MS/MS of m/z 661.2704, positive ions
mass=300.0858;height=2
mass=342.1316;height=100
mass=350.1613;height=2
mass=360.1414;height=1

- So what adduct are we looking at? [2M+Na]+
- What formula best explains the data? C17H21NO5
- Annotate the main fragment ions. 342.1316 C17H21NNaO5+
- What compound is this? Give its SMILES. CC(C)Oc1ccc(C(=O)O)cc1NC(=O)C1CC2CCC1O2
- Which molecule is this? 3-{7-oxabicyclo[2.2.1]heptane-2-amido}-4-(propan-2-yloxy)benzoic acid
- Instrument: Bruker timsTOF Pro 2
- Energy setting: 40 eV
- CCS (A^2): 242.5
